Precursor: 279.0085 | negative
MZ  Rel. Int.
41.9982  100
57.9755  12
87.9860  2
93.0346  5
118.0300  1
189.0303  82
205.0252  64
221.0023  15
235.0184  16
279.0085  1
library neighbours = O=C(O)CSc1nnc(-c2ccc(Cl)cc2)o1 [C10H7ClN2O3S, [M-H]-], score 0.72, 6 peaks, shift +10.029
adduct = [M-H]-
formula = C11H8N2O5S
fragments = 235.0184 C10H7N2O3S-, 221.0023 C9H5N2O3S-, 189.0303 C9H5N2O3-, 93.0346 C6H5O-
groups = carboxylic acid; thioether; benzene ring
smiles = O=C(O)CSc1nnc(-c2ccc3c(c2)OCO3)o1
instrument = Orbitrap ID-X
collision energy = merged NCE 15/20/60
